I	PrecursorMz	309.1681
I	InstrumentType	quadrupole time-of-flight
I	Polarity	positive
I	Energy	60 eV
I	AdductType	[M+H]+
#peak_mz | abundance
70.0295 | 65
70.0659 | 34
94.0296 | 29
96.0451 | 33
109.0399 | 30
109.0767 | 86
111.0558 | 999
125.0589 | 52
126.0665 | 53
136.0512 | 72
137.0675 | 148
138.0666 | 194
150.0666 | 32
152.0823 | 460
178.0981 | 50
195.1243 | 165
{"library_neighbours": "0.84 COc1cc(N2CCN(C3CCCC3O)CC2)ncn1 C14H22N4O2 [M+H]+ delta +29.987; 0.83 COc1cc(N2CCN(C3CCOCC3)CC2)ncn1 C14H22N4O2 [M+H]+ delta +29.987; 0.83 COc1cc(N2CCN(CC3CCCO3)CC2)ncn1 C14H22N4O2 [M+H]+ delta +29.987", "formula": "C13H20N6O3", "smiles": "COc1cc(N2CCN(C(=O)CCNC(N)=O)CC2)ncn1", "name": "{3-[4-(6-methoxypyrimidin-4-yl)piperazin-1-yl]-3-oxopropyl}urea"}
